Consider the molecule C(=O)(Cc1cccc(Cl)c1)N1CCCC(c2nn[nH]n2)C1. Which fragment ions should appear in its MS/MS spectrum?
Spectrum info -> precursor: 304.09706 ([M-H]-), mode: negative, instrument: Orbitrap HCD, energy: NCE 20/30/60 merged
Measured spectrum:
+++, above 30% of base peak:
152.09345 [C6H10N5-]
++, 5-30%:
42.00929 / 124.08744 [C6H10N3-]
+, below 5%:
107.06099 / 304.09644 [C14H15ClN5O-]
